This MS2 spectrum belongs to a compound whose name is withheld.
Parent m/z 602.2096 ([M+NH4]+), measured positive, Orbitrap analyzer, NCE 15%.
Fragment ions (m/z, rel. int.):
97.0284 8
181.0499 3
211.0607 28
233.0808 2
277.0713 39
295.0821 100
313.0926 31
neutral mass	584.1741
precursor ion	C26H36NO15+
fragments	313.0926 C14H17O8+; 295.0821 C14H15O7+; 277.0713 C14H13O6+; 211.0607 C10H11O5+; 97.0284 C5H5O2+
formula	C26H32O15
class	Phenylpropanoids and polyketides > Tannins > Hydrolyzable tannins
groups	ester, phenol, alcohol, methoxy, glycoside, benzene ring
name	Seguinoside F
smiles	c1cc(O)ccc1OC1OC(CO)C(O)C(O)C1OC1OCC(O)(COC(=O)c2cc(OC)c(O)c(OC)c2)C1O
